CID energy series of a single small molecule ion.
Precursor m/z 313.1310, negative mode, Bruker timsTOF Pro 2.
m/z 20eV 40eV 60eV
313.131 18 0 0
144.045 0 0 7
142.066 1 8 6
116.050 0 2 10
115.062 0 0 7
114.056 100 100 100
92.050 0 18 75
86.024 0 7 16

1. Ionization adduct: [M-H]-
2. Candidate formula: C16H18N4O3
3. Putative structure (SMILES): Cc1c(CC(=O)N(CC(=O)O)C2CC2)nnn1-c1ccccc1
4. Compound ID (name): 2-[N-cyclopropyl-2-(5-methyl-1-phenyl-1H-1,2,3-triazol-4-yl)acetamido]acetic acid
